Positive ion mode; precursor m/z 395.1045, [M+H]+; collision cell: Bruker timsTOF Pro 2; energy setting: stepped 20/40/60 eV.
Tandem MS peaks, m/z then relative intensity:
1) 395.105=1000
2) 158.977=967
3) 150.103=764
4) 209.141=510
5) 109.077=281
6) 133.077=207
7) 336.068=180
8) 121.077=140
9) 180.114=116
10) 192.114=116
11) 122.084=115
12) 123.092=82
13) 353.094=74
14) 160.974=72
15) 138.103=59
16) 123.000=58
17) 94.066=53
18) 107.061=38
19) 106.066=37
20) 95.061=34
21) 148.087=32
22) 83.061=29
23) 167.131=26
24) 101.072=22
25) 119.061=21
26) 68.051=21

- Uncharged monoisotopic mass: 394.0963
- Looking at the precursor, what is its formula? C18H21Cl2N4O2+
- Assign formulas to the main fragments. 209.141 C10H17N4O+, 158.977 C7H5Cl2+, 150.103 C8H12N3+, 133.077 C8H9N2+, 109.077 C6H9N2+
- Give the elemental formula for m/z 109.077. C6H9N2+
- How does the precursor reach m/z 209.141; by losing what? C8H4Cl2O
- What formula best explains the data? C18H20Cl2N4O2
- Unsaturation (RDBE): 10
- Which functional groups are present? amide, benzene ring, pyrrolidine, pyrazole, aryl chloride
- Proposed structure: CC(=O)NC1CN(C(=O)Cc2cc(Cl)ccc2Cl)CC1c1ccnn1C
